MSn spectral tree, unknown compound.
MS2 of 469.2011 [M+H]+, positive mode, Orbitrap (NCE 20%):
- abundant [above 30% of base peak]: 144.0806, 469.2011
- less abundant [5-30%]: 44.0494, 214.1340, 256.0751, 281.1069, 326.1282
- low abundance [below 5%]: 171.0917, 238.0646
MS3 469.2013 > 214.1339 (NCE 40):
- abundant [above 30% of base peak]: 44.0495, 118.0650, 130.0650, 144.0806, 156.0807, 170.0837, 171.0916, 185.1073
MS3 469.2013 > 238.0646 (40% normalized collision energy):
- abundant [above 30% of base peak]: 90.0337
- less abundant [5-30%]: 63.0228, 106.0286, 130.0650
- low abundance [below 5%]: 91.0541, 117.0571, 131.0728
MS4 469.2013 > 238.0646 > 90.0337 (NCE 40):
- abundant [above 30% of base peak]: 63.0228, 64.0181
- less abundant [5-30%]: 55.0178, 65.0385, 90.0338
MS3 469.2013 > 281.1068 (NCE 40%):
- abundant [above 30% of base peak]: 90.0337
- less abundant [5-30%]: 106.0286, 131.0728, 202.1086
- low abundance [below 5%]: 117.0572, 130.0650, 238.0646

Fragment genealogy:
C23H29N6O3S+ -(C10H13N3O3S)-> C13H16N3+
C23H29N6O3S+ -(C13H17N3O)-> C10H12N3O2S+
C23H29N6O3S+ -(C11H12N2O)-> C12H17N4O2S+
Formula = C23H28N6O3S
Smiles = CCC(C)n1nnc2cc(S(=O)(=O)N(C)CC(=O)NCCc3c[nH]c4ccccc34)ccc21
